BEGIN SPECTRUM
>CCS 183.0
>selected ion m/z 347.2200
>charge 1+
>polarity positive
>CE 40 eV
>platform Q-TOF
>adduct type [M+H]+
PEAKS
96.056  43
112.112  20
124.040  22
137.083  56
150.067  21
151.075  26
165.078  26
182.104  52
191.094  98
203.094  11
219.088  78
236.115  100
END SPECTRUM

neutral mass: 346.2117
fragments: 236.115 C10H14N5O2+, 219.088 C10H11N4O2+, 191.094 C9H11N4O+, 182.104 C7H12N5O+, 165.078 C7H9N4O+, 137.083 C6H9N4+, 124.040 C6H6NO2+, 96.056 C4H6N3+
formula: C17H26N6O2
groups: amide, tertiary amine
smiles: Cc1nnc2n1CC(C(N)=O)N(C(=O)C1CN(C3CCCCC3)C1)C2
